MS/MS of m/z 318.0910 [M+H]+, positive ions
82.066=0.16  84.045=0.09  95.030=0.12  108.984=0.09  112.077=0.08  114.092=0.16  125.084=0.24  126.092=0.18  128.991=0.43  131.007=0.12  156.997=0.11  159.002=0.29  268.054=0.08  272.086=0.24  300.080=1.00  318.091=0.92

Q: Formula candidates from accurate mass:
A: C7H17ClFN7O2S (+0.1 ppm), C14H17ClFNO4 (+2.2 ppm), C8H20N3O6PS (+8.5 ppm); 60 CHNOPSFCl formulas within 10 ppm
Q: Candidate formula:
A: C14H17ClFNO4
Q: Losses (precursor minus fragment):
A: H2O (water) to 300.080
Q: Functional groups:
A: amide; alcohol; methoxy; benzene ring; pyrrolidine; aryl fluoride; aryl chloride
Q: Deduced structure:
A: COC1CC(CO)N(C(=O)COc2ccc(F)c(Cl)c2)C1
Q: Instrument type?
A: Bruker timsTOF Pro 2
Q: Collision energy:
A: 20/40/60 eV combined
Q: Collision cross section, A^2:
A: 171.4
